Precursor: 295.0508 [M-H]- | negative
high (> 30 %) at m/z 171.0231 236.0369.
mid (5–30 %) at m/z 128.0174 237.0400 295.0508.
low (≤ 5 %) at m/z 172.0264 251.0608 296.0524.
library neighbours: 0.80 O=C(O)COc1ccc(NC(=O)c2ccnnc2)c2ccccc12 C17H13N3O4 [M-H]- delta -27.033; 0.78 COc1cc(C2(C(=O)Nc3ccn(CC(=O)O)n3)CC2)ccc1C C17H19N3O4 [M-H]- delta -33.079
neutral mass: 296.0579
formula: C11H12N4O4S
rdbe: 8
smiles: n1c(C(=O)Nc2ccn(CC(=O)O)n2)csc1COC
instrument: Bruker timsTOF Pro 2
collision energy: 20 eV
ccs: 190.6
